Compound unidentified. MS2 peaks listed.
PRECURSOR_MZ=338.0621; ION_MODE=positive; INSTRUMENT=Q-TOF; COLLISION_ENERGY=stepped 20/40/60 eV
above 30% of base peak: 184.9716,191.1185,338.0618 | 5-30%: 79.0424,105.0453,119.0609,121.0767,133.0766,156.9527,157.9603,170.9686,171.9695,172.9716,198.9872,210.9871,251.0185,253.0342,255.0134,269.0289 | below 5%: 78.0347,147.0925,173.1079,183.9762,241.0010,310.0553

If [M+H]+ is correct, the neutral compound is 338.0621 - 1.0073 = 337.0548 Da.
The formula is C13H16BrN5O (+3.0 ppm, RDBE 8).
Here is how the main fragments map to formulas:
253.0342 C11H14BrN2+, loss of C2H3N3O
210.9871 C8H8BrN2+, loss of C5H9N3O
198.9872 C7H8BrN2+, loss of C6H9N3O
191.1185 C11H15N2O+, loss of C2H2BrN3
184.9716 C6H6BrN2+, loss of C7H11N3O
156.9527 C5H4BrN+, loss of C8H13N4O
133.0766 C8H9N2+, loss of C5H8BrN3O
121.0767 C7H9N2+, loss of C6H8BrN3O
79.0424 C5H5N+, loss of C8H12BrN4O
Structural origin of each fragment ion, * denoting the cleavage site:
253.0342 *CC1(*)CCCN(c2ccncc2Br)C1
191.1185 *CC1(O)CCCN(c2ccncc2*)C1
156.9527 *c1ccncc1Br
79.0424 *c1ccncc1*
The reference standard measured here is 1-(3-bromopyridin-4-yl)-3-[(1H-1,2,3-triazol-1-yl)methyl]piperidin-3-ol, C13H16BrN5O, n1(CC2(O)CCCN(c3ccncc3Br)C2)ccnn1.
